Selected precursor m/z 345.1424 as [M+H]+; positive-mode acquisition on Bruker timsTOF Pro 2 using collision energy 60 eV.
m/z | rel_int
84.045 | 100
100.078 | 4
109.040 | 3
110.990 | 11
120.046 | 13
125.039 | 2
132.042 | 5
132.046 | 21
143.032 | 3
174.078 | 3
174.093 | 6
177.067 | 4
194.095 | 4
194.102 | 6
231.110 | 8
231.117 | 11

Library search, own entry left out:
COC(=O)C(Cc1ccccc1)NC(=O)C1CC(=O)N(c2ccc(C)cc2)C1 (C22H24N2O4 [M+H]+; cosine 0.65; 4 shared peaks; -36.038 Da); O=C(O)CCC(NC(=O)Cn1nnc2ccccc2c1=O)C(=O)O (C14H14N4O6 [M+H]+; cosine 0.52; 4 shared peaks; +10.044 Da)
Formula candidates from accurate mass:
C9H19F3N8OS (-1.0 ppm), C16H19F3N2O3 (+1.0 ppm), C10H22ClFN6O4 (-6.9 ppm), C17H26FO2PS (-7.0 ppm), C19H24N2S2 (-8.6 ppm); 70 CHNOPSFCl formulas within 10 ppm
Which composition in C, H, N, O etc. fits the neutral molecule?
C16H19F3N2O3
Product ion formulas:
231.110 C11H14F3N2+, 84.045 C4H6NO+
In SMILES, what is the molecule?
CCC(CNC(=O)C1CCC(=O)N1)Oc1ccccc1C(F)(F)F
